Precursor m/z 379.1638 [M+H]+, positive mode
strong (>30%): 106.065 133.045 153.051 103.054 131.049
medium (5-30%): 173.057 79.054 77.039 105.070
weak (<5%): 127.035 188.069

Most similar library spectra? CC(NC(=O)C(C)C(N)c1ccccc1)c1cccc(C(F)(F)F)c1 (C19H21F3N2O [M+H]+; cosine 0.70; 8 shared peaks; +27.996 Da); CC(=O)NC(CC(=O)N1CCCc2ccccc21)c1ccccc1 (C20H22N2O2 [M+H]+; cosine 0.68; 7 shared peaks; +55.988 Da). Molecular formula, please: C20H21F3N2O2. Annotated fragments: 153.051 C9H7F2+; 133.045 C9H6F+; 106.065 C7H8N+. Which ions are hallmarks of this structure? 77.039 = phenyl. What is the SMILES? C(=O)(CC(NC(C)=O)c1ccccc1)NC(C)c1cccc(C(F)(F)F)c1. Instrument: Bruker timsTOF Pro 2. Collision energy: 60 eV. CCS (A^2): 191.6.
